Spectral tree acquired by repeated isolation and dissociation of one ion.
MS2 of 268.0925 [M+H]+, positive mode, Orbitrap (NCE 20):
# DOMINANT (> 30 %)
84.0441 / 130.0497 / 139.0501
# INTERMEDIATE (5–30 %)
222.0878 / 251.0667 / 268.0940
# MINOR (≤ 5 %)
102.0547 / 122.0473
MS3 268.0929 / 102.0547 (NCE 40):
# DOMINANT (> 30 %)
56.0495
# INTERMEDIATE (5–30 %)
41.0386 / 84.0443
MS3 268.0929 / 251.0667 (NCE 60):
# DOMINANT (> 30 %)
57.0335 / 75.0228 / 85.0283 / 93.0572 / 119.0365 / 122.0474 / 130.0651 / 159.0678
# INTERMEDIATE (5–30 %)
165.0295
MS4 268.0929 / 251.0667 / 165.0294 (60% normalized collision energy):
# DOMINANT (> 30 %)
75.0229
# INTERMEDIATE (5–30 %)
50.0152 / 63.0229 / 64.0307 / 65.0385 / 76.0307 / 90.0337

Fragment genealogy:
C11H14N3O5+, minus C7H6N2O3 gives C4H8NO2+
C11H14N3O5+, minus H3N gives C11H11N2O5+, minus C4H6O2 gives C7H5N2O3+
- Suggest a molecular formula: C11H13N3O5
- Which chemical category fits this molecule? Carboxylic acids and derivatives / Amino acids, peptides, and analogues
- Can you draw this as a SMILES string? NC(CCC(=O)Nc1ccc([N+](=O)[O-])cc1)C(=O)O
